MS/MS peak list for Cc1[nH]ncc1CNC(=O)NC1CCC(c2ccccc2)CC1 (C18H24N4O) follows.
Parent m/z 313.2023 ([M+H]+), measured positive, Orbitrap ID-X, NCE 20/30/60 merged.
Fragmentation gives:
m/z: 83.0600 | I: 100 <C4H7N2+>
m/z: 95.0600 | I: 78 <C5H7N2+>
m/z: 313.2026 | I: 25 <C18H25N4O+>
m/z: 91.0538 | I: 10 <C7H7+>
m/z: 138.0658 | I: 9 <C6H8N3O+>
m/z: 68.0491 | I: 6 <C4H6N+>
m/z: 66.0335 | I: 4 <C4H4N+>
m/z: 219.1495 | I: 4 <C13H19N2O+>
m/z: 61.0394 | I: 4 <CH5N2O+>
m/z: 174.1275 | I: 3 <C12H16N+>
